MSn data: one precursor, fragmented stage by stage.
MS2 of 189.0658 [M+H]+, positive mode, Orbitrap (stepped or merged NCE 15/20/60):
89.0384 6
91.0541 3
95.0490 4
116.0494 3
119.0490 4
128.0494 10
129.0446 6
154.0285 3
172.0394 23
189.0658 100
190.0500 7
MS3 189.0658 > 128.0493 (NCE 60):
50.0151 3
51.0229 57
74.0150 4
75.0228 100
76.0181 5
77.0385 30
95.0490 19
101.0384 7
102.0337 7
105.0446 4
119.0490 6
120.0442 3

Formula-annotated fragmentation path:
C10H9N2O2+ -(CH3NO2)-> C9H6N+
1. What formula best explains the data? C10H8N2O2
2. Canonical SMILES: Nc1nccc2cc(C(=O)O)ccc12
3. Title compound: 1-aminoisoquinoline-6-carboxylic acid
